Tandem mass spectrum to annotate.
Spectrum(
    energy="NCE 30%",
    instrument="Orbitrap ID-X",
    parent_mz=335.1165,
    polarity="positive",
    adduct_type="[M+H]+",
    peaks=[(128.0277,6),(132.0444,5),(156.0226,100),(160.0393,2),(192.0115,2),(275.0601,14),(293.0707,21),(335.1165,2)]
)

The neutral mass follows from [M+H]+ as 335.1165 - 1.0073 = 334.1092 Da.
At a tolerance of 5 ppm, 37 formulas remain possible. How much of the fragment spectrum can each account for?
C10H19ClN8OS +0.4 ppm, 100%
C13H20FN2O5P -0.5 ppm, 97%
C9H19N8O2PS +0.9 ppm, 100%
C15H18N4O3S -2.2 ppm, 100%
Fragment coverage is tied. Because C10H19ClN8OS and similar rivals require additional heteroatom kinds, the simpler C15H18N4O3S is chosen (-2.2 ppm; RDBE 9).
The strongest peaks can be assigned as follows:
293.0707 C12H13N4O3S+, loss of propene (C3H6)
275.0601 C12H11N4O2S+, loss of C3H8O
156.0226 C5H6N3OS+, loss of C10H13NO2
132.0444 C8H6NO+, loss of C7H13N3O2S
128.0277 C4H6N3S+, loss of C11H13NO3
Cleaved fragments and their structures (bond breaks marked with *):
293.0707 *OC(=O)c1cccc(NC(=O)CSc2nncn2C)c1
275.0601 *C(=O)c1cccc(NC(=O)CSc2nncn2C)c1
156.0226 *C(=O)CSc1nncn1C
132.0444 *CC(=O)Nc1cccc(*)c1
Spectrum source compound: CC(C)OC(=O)c1cccc(NC(=O)CSc2nncn2C)c1, C15H18N4O3S.
